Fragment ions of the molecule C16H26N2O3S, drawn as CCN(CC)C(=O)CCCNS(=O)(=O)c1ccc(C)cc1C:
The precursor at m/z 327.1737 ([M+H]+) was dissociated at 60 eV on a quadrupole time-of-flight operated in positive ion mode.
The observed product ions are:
strong (>30%): 72.0447 [C3H6NO+] 77.0388 [C6H5+] 79.0544 100.0759 [C5H10NO+] 103.0544 [C8H7+] 105.0702 [C8H9+] 142.1231 [C8H16NO+]
medium (5-30%): 74.0968 [C4H12N+] 114.0916 [C6H12NO+]
weak (<5%): 68.0493 [C4H6N+] 86.0607 [C4H8NO+] 91.0538 [C7H7+] 114.1277 [C7H16N+]
Collision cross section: 178.2
